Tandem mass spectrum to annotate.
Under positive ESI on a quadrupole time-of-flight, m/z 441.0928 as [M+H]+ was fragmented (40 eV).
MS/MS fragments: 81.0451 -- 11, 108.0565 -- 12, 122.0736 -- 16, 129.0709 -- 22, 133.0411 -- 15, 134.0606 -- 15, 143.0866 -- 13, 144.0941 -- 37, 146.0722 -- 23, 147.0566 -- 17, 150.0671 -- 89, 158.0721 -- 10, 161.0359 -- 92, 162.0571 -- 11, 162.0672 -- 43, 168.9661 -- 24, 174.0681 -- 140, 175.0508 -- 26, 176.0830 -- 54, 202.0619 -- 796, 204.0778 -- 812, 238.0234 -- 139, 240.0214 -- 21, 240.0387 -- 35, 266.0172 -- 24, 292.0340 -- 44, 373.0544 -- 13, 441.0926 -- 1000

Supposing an [M+H]+ ion, M works out to 441.0928 - 1.0073 = 440.0855 Da.
Allowing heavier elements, C21H21BrN4O2 fits at +1.7 ppm (RDBE 13).
So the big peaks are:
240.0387 C11H15BrN+, loss of C10H7N3O2
238.0234 C11H13BrN+, loss of C10H9N3O2
204.0778 C10H10N3O2+, loss of C11H12BrN
202.0619 C10H8N3O2+, loss of C11H14BrN
176.0830 C9H10N3O+, loss of C12H12BrNO
174.0681 C9H8N3O+, loss of C12H14BrNO
162.0672 C8H8N3O+, loss of C13H14BrNO
161.0359 C8H5N2O2+, loss of C13H17BrN2
144.0941 C11H12+, loss of C10H10BrN4O2
Substructures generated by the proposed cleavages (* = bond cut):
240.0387 *N1CCC(c2cccc(Br)c2)CC1
238.0234 *N1CCC(c2cccc(Br)c2)CC1
204.0778 *C(=O)c1ccc(=O)n(-c2cnn(C)c2)c1
202.0619 *C(=O)c1ccc(=O)n(-c2cnn(C)c2)c1
Taken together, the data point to Cn1cc(-n2cc(C(=O)N3CCC(c4cccc(Br)c4)CC3)ccc2=O)cn1 (C21H21BrN4O2).
